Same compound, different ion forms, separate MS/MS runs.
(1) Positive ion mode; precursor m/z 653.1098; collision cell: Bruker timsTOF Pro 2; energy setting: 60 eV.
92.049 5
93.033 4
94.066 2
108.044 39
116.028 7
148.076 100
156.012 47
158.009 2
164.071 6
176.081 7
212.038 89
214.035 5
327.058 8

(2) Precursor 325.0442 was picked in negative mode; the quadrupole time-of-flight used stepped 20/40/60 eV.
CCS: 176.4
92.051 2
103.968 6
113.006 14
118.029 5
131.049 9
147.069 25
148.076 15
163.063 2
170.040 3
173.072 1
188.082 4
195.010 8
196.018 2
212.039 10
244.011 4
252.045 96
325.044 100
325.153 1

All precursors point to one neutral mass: 326.0513 from 653.1098 as [2M+H]+, 326.0515 from 325.0442 as [M-H]-.
Formula	C12H14N4O3S2
Fragments	from the [M-H]- precursor, 212.039 C9H10NO3S-, 148.076 C9H10NO-, 131.049 C9H7O-, 118.029 C7H4NO-, 113.006 C5H5OS-
Smiles	CCC(=O)Nc1ccc(S(=O)(=O)Nc2nnc(C)s2)cc1
